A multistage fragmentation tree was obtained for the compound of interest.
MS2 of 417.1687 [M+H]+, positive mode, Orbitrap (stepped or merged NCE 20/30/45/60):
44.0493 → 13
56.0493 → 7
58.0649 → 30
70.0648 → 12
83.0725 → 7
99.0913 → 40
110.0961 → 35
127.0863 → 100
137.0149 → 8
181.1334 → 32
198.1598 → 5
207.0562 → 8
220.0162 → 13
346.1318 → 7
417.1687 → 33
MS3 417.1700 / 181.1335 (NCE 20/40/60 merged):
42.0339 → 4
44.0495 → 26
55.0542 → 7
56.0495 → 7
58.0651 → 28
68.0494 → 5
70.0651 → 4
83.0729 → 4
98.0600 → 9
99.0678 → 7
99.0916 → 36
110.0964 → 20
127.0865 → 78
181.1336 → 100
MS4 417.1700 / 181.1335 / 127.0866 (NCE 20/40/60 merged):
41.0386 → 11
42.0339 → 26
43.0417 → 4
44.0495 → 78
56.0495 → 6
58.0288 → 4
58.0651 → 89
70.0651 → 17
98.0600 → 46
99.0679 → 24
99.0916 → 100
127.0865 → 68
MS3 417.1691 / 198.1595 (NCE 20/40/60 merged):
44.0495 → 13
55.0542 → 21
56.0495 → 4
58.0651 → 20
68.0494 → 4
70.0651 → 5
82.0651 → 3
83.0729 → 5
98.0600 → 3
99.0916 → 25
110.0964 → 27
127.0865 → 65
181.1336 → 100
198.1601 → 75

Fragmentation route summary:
C21H26ClN4O3+, minus C11H9ClN2O2 gives C10H17N2O+, minus C4H6 gives C6H11N2O+
C21H26ClN4O3+, minus C11H6ClNO2 gives C10H20N3O+
Which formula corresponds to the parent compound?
C21H25ClN4O3
Structure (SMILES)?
CN1CCC(N2CCC(NC(=O)Cc3coc(-c4ccc(Cl)cc4)n3)CC2)C1=O
